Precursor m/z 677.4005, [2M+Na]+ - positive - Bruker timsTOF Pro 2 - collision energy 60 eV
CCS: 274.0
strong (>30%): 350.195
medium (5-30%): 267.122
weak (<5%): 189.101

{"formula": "C18H25N5O", "name": "N-ethyl-5-methyl-N-(3-methylphenyl)-1-(piperidin-4-yl)-1H-1,2,3-triazole-4-carboxamide", "smiles": "CCN(C(=O)c1nnn(C2CCNCC2)c1C)c1cccc(C)c1"}
